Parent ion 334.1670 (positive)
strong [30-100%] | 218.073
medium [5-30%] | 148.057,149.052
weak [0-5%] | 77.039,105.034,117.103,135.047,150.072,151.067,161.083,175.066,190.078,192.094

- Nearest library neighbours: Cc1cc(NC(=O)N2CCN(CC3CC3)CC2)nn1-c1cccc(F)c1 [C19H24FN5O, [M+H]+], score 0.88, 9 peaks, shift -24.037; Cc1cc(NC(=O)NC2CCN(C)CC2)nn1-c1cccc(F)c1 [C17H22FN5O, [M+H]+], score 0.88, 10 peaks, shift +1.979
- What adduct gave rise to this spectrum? [M+H]+
- What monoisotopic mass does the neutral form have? 333.1601
- Which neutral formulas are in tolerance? C16H20FN5O2 (-1.1 ppm), C11H23F4N5S (-3.9 ppm), C14H19F4N5 (+6.2 ppm), C8H25ClFN9S (-8.7 ppm), C12H24N5O4P (+9.4 ppm); 35 CHNOPSFCl formulas within 10 ppm
- Which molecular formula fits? C16H20FN5O2
- Assign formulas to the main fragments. 218.073 C11H9FN3O+; 175.066 C10H8FN2+; 117.103 C5H13N2O+
- What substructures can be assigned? amide; urea; benzene ring; pyrazole; aryl fluoride
- Structural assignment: CCCNC(=O)CNC(=O)Nc1cc(C)n(-c2cccc(F)c2)n1
- Name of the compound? 2-({[1-(3-fluorophenyl)-5-methyl-1H-pyrazol-3-yl]carbamoyl}amino)-N-propylacetamide
- Instrument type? Bruker timsTOF Pro 2
- Which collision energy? 40 eV
- CCS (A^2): 187.4
